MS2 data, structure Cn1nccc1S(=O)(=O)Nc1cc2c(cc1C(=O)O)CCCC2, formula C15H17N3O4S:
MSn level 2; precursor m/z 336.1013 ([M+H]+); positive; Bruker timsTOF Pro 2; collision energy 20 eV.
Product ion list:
strong (>30%): 191.095 [C11H13NO2+] 318.091 [C15H16N3O3S+]
medium (5-30%): 254.129 336.102 [C15H18N3O4S+]
weak (<5%): 173.084 [C11H11NO+]
CCS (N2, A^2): 176.5
